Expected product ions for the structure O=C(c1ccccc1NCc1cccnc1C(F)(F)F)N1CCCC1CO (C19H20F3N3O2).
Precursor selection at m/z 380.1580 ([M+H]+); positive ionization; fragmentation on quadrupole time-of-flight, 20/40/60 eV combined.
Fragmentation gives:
# STRONG
211.0670,239.0619,279.0744
# MEDIUM
84.0809,102.0918,184.0561,191.0607,210.0593,259.0680,362.1476,380.1585
# WEAK
110.0405
CCS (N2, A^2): 181.3
